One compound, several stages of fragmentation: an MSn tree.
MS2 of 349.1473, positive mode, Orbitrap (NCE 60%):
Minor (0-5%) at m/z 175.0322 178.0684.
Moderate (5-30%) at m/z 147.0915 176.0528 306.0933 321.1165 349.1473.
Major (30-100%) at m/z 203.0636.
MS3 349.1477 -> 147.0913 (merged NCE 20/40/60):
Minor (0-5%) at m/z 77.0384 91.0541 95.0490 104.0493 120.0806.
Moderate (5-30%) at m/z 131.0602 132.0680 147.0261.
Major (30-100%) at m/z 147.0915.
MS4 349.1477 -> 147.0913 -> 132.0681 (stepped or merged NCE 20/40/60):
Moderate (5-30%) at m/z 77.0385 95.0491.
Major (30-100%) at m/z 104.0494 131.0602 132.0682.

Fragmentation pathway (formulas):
C20H21N4S+ -(C11H10N2S)-> C9H11N2+ -(CH3)-> C8H8N2+
adduct	[M+H]+
formula	C20H20N4S
smiles	Cc1nc(-n2cnc3cc(C)c(C)cc32)c2c3c(sc2n1)CCCC3
